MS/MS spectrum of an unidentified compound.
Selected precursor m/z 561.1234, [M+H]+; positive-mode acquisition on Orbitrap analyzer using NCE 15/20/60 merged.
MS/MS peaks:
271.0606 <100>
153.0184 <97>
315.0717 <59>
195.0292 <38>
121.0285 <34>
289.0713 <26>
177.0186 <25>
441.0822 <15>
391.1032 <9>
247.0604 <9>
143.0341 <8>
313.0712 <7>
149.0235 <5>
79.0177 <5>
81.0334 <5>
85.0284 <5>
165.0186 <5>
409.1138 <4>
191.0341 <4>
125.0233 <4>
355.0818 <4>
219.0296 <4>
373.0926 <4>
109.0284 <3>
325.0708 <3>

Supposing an [M+H]+ ion, M works out to 561.1234 - 1.0073 = 560.1161 Da.
How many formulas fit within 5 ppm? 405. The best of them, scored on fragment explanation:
C27H23ClF2N2O7 -0.1 ppm, 100%
C24H26F2O11S -0.5 ppm, 100%
C20H17FN10O9 -0.5 ppm, 100%
C26H24O14 -0.9 ppm, 100%
Rather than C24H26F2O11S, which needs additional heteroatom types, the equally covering C26H24O14 is selected (-0.9 ppm, RDBE 15).
Sub-formulas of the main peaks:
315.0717 C13H15O9+, loss of C13H10O5
289.0713 C15H13O6+, loss of C11H12O8
271.0606 C15H11O5+, loss of C11H14O9
195.0292 C9H7O5+, loss of C17H18O9
177.0186 C9H5O4+, loss of C17H20O10
153.0184 C7H5O4+, loss of C19H20O10
121.0285 C7H5O2+, loss of C19H20O12
Which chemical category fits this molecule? Carbohydrates and carbohydrate conjugates
These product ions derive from O=C(OC1C(c2c(O)cc(O)c(C(=O)c3ccc(O)cc3)c2O)OC(CO)C(O)C1O)c1cc(O)c(O)c(O)c1, molecular formula C26H24O14.
